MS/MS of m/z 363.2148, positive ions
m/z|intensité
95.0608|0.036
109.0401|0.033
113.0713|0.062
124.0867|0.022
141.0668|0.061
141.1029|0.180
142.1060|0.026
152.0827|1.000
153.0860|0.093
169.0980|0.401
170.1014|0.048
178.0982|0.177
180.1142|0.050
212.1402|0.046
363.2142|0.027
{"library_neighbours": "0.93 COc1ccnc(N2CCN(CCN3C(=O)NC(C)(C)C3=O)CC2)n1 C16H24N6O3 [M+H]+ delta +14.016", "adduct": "[M+H]+", "neutral_mass": "362.2066", "candidate_formulas": "C19H29F3O3 (+1.8 ppm), C17H26N6O3 (+2.4 ppm), C15H28F2N6S (+3.0 ppm), C21H30O5 (-5.0 ppm); 39 CHNOPSFCl formulas within 10 ppm", "formula": "C17H26N6O3", "fragments": "212.1402 C10H18N3O2+, 180.1142 C9H14N3O+, 178.0982 C9H12N3O+, 169.0980 C8H13N2O2+, 152.0827 C7H10N3O+, 141.1029 C7H13N2O+, 141.0668 C6H9N2O2+, 113.0713 C5H9N2O+", "groups": "imide; methoxy; tertiary amine; urea; piperazine; pyrimidine", "smiles": "COc1ccnc(N2CCN(CCCN3C(=O)NC(C)(C)C3=O)CC2)n1", "instrument": "Bruker timsTOF Pro 2", "collision_energy": "40 eV", "ccs": "190.3"}
